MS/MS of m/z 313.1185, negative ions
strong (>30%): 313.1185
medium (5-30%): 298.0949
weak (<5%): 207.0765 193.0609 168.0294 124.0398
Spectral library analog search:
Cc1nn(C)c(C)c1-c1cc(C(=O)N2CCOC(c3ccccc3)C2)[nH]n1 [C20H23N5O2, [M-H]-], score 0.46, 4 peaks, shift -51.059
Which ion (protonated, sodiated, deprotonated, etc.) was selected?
[M-H]-
Which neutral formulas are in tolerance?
C13H22F3O3P (-0.3 ppm), C11H27N2O2PS2 (+2.0 ppm), C10H15FN8O3 (+2.1 ppm), C17H18N2O4 (-2.8 ppm), C15H17F3N2O2 (+5.0 ppm); 24 CHNOPSFCl formulas within 5 ppm
Deduce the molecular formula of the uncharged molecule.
C17H18N2O4
Precursor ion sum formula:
C17H17N2O4-
Any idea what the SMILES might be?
COc1c[nH]c(C(=O)N2CCOC(c3ccccc3)C2)cc1=O
MS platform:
Orbitrap ID-X
Collision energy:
20% (normalized)
